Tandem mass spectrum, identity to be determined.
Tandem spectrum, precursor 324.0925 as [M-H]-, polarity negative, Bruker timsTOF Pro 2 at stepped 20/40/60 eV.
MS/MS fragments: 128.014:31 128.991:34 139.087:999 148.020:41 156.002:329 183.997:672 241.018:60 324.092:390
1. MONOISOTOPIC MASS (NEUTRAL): 325.0993
2. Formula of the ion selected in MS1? C15H16ClFN3O2-
3. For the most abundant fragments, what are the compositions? 241.018 C10H7ClFN2O2-, 183.997 C8H4ClFNO-, 156.002 C7H4ClFN-, 148.020 C8H3FNO-, 139.087 C7H11N2O-
4. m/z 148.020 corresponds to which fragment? C8H3FNO-
5. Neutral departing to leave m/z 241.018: C5H9N
6. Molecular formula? C15H17ClFN3O2
7. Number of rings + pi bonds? 8
8. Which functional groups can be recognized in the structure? lactam; urea; benzene ring; aryl fluoride; aryl chloride
9. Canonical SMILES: O=C1CN(C(=O)NCc2ccc(F)c(Cl)c2)CN1CC1CC1
